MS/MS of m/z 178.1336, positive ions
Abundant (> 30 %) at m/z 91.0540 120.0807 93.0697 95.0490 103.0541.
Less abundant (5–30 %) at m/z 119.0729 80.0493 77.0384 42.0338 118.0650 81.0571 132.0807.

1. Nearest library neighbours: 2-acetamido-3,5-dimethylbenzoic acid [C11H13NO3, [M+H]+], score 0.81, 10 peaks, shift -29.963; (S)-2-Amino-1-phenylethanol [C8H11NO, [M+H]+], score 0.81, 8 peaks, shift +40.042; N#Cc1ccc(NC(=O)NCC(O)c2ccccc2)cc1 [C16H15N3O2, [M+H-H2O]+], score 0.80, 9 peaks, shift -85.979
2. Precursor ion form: [M+H]+
3. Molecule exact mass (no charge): 177.1266
4. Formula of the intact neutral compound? C10H15N3
5. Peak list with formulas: 120.0807 C8H10N+; 93.0697 C7H9+; 91.0540 C7H7+
6. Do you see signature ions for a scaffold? 91.0540 = benzyl/tropylium; 77.0384 = phenyl
7. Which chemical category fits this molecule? Phenylmethylamines
8. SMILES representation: CC(N)=NCc1cccc(CN)c1
9. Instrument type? Orbitrap ID-X
10. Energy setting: NCE 60%
